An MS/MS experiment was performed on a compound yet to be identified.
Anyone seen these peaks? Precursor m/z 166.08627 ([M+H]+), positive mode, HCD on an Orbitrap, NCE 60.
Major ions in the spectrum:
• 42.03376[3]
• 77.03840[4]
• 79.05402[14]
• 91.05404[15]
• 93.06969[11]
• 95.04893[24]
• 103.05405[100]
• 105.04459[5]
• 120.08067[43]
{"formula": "C9H11NO2", "smiles": "NC(Cc1ccccc1)C(=O)O", "name": "phenylalanine"}
